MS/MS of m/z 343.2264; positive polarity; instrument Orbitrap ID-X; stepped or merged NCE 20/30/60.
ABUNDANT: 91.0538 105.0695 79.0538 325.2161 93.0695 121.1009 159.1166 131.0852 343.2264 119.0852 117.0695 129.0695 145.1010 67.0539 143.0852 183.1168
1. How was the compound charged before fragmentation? [M+H-H2O]+
2. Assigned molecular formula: C22H32O4
3. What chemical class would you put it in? Fatty Acyls / Eicosanoids
4. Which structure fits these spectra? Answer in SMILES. CC#CCC(C)C(O)C=CC1C(O)CC2CC(=CCCCC(=O)O)CC21
5. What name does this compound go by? Iloprost
